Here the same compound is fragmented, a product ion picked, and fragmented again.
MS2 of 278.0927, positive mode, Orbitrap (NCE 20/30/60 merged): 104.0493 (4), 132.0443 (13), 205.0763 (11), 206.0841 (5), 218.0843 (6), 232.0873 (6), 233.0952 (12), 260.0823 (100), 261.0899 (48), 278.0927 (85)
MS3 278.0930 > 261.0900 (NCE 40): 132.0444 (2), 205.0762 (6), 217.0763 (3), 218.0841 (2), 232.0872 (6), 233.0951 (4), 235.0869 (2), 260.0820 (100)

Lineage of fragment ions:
C16H12N3O2+ -(HO)-> C16H11N3O+
Question: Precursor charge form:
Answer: [M+H]+
Question: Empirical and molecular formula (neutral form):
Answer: C16H11N3O2
Question: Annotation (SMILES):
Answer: O=Nc1c(-c2c(O)[nH]c3ccccc23)[nH]c2ccccc12
Question: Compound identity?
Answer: INDIRUBIN-3'-MONOXIME
